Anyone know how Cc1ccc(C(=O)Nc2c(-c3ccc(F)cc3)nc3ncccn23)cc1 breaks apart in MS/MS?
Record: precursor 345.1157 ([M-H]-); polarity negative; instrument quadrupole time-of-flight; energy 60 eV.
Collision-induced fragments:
m/z:327.104; h:0.15 | m/z:253.054; h:0.29 | m/z:226.066; h:0.11 | m/z:206.083; h:0.09 | m/z:205.064; h:1.00 | m/z:205.055; h:0.13 | m/z:179.063; h:0.19 | m/z:178.057; h:0.14 | m/z:173.041; h:0.09 | m/z:159.058; h:0.11 | m/z:159.037; h:0.52 | m/z:155.062; h:0.21 | m/z:139.031; h:0.06 | m/z:105.032; h:0.19 | m/z:92.025; h:0.12 | m/z:89.014; h:0.13.
Collision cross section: 184.5
